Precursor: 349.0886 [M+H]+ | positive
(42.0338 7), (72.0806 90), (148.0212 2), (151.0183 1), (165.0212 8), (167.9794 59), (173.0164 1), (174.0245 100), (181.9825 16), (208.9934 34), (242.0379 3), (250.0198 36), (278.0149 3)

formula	C16H17ClN4OS
precursor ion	C16H18ClN4OS+
fragments	278.0149 C12H9ClN3OS+, 250.0198 C11H9ClN3S+, 242.0379 C12H8N3OS+, 72.0806 C4H10N+, 42.0338 C2H4N+
smiles	Cc1nc2sc(C(c3ccccc3Cl)N3CCCC3)c(O)n2n1
instrument	Orbitrap ID-X
collision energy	NCE 60%
